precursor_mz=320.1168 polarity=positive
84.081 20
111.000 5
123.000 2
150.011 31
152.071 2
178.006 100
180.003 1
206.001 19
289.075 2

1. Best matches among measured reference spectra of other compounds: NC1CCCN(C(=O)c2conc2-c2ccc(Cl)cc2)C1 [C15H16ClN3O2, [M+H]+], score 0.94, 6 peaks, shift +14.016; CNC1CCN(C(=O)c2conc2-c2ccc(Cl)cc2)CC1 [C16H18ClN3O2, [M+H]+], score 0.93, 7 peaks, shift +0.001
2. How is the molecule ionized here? [M+H]+
3. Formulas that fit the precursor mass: C9H17F4N5OS (+1.7 ppm), C16H18ClN3O2 (+2.4 ppm), C8H16F3N5O5 (-2.6 ppm), C10H20ClF2N3O4 (-4.8 ppm); 54 CHNOPSFCl formulas within 10 ppm
4. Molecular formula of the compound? C16H18ClN3O2
5. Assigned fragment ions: 178.006 C9H5ClNO+; 150.011 C8H5ClN+; 84.081 C5H10N+
6. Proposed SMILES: C(=O)(c1conc1-c1ccc(Cl)cc1)N1CCCC(NC)C1
7. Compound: 1-[3-(4-chlorophenyl)-1,2-oxazole-4-carbonyl]-N-methylpiperidin-3-amine
8. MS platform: Bruker timsTOF Pro 2
9. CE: 40 eV
10. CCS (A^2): 173.8
